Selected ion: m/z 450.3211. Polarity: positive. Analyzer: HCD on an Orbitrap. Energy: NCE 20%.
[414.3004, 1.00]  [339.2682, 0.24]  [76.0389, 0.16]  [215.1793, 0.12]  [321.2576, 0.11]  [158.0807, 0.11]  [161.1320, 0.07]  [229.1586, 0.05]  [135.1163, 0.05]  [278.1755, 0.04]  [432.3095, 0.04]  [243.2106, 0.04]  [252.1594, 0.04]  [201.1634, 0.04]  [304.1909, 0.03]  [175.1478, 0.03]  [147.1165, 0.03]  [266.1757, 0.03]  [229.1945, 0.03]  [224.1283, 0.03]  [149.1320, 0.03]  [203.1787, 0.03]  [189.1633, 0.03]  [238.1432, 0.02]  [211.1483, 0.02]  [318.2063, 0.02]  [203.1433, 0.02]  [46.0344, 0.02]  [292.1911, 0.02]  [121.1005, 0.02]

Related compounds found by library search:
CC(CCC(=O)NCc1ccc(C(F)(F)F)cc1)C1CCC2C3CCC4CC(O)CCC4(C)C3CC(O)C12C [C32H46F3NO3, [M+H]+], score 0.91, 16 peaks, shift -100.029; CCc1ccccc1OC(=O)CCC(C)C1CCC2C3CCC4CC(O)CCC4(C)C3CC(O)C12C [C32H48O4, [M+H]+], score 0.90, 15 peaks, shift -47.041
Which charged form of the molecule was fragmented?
[M+H]+
What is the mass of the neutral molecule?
449.3141
Possible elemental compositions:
C26H43NO5 (-0.7 ppm), C20H44N5O4P (+1.6 ppm), C27H47NS2 (-2.6 ppm), C24H42F3NO3 (+4.8 ppm); 15 CHNOPSFCl formulas within 5 ppm
What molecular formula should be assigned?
C26H43NO5
What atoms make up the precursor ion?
C26H44NO5+
Interpreted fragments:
414.3004 C26H40NO3+; 339.2682 C24H35O+; 321.2576 C24H33+; 215.1793 C16H23+; 76.0389 C2H6NO2+
Neutral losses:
H4O2 (two waters) to 414.3004
To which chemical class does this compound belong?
Lipids and lipid-like molecules > Steroids and steroid derivatives > Bile acids, alcohols and derivatives
Identify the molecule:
Glycodeoxycholic acid
Proposed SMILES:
C12CCC3C(CC(O)C4(C)C(C(C)CCC(=O)NCC(=O)O)CCC34)C1(C)CCC(O)C2
Known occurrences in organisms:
Streptomyces nigra, Caenorhabditis elegans
